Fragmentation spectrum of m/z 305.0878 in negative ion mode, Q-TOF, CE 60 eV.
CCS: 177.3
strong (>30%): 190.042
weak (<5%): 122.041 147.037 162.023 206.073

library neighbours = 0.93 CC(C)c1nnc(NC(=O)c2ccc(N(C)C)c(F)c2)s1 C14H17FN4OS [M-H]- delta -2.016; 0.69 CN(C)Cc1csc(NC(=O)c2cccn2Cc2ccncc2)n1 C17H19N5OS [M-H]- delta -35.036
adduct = [M-H]-
candidate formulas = C14H15FN4OS (+0.1 ppm), C18H20Cl2 (+2.8 ppm), C17H14N4S (+3.8 ppm), C10H15FN4O6 (-8.1 ppm); 52 CHNOPSFCl formulas within 10 ppm
formula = C14H15FN4OS
fragments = 147.037 C8H4FN2-
smiles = CN(C)c1ccc(C(=O)Nc2nnc(C3CC3)s2)cc1F
